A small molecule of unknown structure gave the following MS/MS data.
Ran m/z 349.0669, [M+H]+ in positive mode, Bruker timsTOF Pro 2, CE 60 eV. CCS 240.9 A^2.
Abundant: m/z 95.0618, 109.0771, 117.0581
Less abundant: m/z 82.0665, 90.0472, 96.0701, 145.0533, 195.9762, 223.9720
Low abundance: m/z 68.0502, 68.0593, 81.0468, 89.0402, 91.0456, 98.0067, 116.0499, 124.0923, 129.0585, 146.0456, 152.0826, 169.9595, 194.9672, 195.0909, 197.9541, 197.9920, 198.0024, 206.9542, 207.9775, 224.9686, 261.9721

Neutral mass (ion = [M+H]+): 349.0669 - 1.0073 = 348.0596 Da.
Elemental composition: C15H17BrN4O, +3.0 ppm, RDBE 9.
The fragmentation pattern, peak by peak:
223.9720 C9H7BrNO+, loss of C6H11N3
195.9762 C8H7BrN+, loss of C7H11N3O
152.0826 C7H10N3O+, loss of C8H8BrN
117.0581 C8H7N+, loss of C7H11BrN3O
109.0771 C6H9N2+, loss of C9H9BrN2O
96.0701 C5H8N2+, loss of C10H10BrN2O
95.0618 C5H7N2+, loss of C10H11BrN2O
81.0468 C4H5N2+, loss of C11H13BrN2O
Annotated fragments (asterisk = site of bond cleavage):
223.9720 *C(=O)c1cc(Br)cnc1C1CC1
195.9762 *c1cc(Br)cnc1C1CC1
152.0826 *C(=O)NCCc1cncn1C
117.0581 *c1cnc(C2CC2)c(*)c1
Hence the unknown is Cn1cncc1CCNC(=O)c1cc(Br)cnc1C1CC1, corresponding to C15H17BrN4O.
